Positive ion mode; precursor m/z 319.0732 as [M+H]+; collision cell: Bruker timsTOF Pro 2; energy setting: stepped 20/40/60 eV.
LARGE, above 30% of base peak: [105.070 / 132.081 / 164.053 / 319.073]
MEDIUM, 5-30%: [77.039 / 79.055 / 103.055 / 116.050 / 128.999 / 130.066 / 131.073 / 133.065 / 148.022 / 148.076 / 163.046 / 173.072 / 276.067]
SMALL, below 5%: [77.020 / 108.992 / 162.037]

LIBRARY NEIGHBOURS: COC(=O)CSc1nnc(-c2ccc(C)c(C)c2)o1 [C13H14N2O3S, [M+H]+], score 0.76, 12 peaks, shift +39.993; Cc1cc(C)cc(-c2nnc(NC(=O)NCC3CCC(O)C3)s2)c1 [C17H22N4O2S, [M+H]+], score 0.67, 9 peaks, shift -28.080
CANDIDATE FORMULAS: C13H13F3N2O2S (+3.0 ppm), C9H13F3N2O7 (-4.9 ppm), C10H20ClFN2O2S2 (+6.4 ppm); 82 CHNOPSFCl formulas within 10 ppm
FORMULA: C13H13F3N2O2S
FRAGMENTS: 105.070 C8H9+, 103.055 C8H7+, 77.039 C6H5+
GROUPS: alcohol; thioether; benzene ring; trifluoromethyl
SMILES: Cc1ccc(-c2nnc(SCC(O)C(F)(F)F)o2)cc1C
NAME: 3-{[5-(3,4-dimethylphenyl)-1,3,4-oxadiazol-2-yl]sulfanyl}-1,1,1-trifluoropropan-2-ol
